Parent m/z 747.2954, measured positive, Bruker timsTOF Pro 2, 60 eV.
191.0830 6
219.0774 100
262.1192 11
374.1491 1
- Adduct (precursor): [2M+H]+
- Provide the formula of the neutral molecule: C19H20FN3O4
- Fragment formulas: 262.1192 C13H16N3O3+
- Molecular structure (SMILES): CC(=O)Nc1cc(NC(C)=O)cc(C(=O)NCCOc2ccccc2F)c1
